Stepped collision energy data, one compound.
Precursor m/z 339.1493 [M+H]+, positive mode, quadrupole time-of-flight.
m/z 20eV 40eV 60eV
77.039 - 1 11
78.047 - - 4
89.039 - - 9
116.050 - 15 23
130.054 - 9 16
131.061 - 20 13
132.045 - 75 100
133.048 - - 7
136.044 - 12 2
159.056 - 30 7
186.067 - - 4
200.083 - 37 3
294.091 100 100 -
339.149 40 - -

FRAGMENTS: 294.091 C13H16N3O3S+; 200.083 C11H10N3O+; 159.056 C9H7N2O+; 136.044 C4H10NO2S+; 131.061 C8H7N2+; 130.054 C8H6N2+; 116.050 C8H6N+; 77.039 C6H5+
FORMULA: C15H22N4O3S
SMILES: c1(-c2ccc(CN(C)C)cc2)noc(C(C)NS(=O)(=O)CC)n1
